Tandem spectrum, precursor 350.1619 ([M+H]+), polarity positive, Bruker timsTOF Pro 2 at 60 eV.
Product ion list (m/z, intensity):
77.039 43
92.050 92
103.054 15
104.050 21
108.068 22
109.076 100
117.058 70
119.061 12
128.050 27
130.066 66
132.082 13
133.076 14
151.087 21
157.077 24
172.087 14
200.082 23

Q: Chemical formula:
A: C19H19N5O2
Q: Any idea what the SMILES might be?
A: CC(=O)Nc1ccc(NC(=O)Nc2nn(-c3ccccc3)cc2C)cc1
